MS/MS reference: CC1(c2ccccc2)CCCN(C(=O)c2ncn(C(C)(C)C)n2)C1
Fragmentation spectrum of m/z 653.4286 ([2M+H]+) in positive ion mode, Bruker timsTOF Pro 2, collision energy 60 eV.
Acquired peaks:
Major [30-100%]	271.157 [C15H19N4O+]
Moderate [5-30%]	327.218 [C19H27N4O+], 113.047, 159.118 [C12H15+]
Minor [0-5%]	125.047 [C4H5N4O+], 117.071 [C9H9+], 91.055 [C7H7+]
